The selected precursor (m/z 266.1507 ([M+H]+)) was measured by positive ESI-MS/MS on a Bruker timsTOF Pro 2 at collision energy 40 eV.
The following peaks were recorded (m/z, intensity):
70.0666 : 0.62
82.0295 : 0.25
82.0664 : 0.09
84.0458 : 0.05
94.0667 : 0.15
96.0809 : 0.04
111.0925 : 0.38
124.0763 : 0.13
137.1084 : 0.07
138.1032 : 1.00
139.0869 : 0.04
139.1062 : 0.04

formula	C13H19N3O3
fragments	138.1032 C7H12N3+, 137.1084 C8H13N2+, 124.0763 C7H10NO+, 111.0925 C6H11N2+, 94.0667 C6H8N+, 82.0664 C5H8N+, 82.0295 C4H4NO+, 70.0666 C4H8N+
smiles	CC(C)(C)c1nn(C2CCN(C3CC3)C2=O)c(=O)o1
